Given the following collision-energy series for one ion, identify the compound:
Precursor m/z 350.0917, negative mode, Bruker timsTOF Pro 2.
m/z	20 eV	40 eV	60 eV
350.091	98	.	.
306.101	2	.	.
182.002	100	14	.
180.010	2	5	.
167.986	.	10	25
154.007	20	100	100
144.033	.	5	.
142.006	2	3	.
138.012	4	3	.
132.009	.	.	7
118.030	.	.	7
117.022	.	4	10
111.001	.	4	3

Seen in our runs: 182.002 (C8H5ClNO2-) tops the low-energy scan, 154.007 (C7H5ClNO-) tops the high-energy scan.
Question: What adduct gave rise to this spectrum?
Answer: [M-H]-
Question: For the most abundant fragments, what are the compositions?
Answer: 182.002 C8H5ClNO2-, 167.986 C7H3ClNO2-, 154.007 C7H5ClNO-
Question: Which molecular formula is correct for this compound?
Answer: C16H18ClN3O4
Question: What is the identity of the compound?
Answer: N-(1-acetylpiperidin-4-yl)-2-(6-chloro-2-oxo-2,3-dihydro-1,3-benzoxazol-3-yl)acetamide
Question: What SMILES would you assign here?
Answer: CC(=O)N1CCC(NC(=O)Cn2c(=O)oc3cc(Cl)ccc32)CC1
